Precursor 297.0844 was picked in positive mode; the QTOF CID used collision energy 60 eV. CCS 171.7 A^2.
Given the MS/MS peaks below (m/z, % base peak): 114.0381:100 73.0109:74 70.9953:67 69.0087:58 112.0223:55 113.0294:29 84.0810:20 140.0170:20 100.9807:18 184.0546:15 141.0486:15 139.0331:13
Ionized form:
[M+H]+
What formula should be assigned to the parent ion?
C12H17N4OS2+
Calculated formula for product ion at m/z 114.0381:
C5H8NS+
The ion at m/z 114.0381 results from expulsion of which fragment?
C7H9N3OS
Formula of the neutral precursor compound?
C12H16N4OS2
Anyone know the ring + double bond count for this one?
7
Moieties:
amide, thiazole
Inferred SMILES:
Cc1nc(C)c(C(=O)Nc2nnc(CC(C)C)s2)s1
